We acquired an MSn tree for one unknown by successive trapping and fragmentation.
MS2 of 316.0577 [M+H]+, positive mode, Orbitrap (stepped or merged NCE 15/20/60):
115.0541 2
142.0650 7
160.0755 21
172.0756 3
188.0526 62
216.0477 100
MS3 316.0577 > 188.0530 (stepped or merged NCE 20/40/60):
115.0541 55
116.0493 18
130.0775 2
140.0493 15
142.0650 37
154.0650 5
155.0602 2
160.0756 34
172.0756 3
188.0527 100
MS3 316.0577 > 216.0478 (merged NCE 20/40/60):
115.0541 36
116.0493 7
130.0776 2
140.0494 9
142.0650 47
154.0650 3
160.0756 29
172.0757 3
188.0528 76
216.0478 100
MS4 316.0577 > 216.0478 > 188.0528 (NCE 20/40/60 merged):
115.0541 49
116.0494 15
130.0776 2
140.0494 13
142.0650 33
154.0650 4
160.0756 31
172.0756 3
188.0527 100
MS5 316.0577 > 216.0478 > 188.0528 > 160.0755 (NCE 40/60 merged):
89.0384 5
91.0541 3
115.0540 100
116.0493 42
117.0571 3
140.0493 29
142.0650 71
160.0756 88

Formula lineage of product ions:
C15H14N3OS2+ -(C4H4N2OS)-> C11H10NS+
C15H14N3OS2+ -(C3H4N2S)-> C12H10NOS+ -(CO)-> C11H10NS+
{"formula": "C15H13N3OS2", "smiles": "c1(SCC(=O)Nc2nccs2)cc(C)c2ccccc2n1"}
